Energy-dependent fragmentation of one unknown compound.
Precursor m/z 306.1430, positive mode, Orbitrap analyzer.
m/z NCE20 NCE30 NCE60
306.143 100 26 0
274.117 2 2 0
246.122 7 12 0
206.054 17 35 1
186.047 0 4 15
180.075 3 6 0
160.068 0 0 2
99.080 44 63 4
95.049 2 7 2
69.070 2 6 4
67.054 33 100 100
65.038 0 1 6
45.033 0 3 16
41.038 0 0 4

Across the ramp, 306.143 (C13H19F3N3O2+) is the base peak at the low end and 67.054 (C5H7+) at the high end.
{"adduct": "[M+H]+", "fragments": "246.122 C11H15F3N3+, 206.054 C7H7F3N3O+, 186.047 C7H6F2N3O+, 99.080 C6H11O+, 67.054 C5H7+, 45.033 C2H5O+", "formula": "C13H18F3N3O2", "smiles": "COCC1(C(=O)Nc2c(C)c(C(F)(F)F)nn2C)CCC1"}
